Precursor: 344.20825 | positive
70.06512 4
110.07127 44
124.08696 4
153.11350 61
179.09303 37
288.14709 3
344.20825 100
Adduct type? [M+H]+. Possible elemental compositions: C18H25N5O2 (+0.4 ppm), C18H33NOS2 (+1.8 ppm), C13H26ClN9 (+2.9 ppm), C16H30N3O3P (-4.4 ppm); 16 CHNOPSFCl formulas within 5 ppm. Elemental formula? C18H25N5O2. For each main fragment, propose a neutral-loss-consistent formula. 179.09303 C8H11N4O+; 153.11350 C7H13N4+; 124.08696 C6H10N3+; 110.07127 C5H8N3+; 70.06512 C4H8N+. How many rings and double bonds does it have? 9. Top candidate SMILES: CCC(C)Oc1ccc(NC(=O)N2CCCn3nc(N)cc3C2)cc1. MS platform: Orbitrap ID-X. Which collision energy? 20% (normalized).
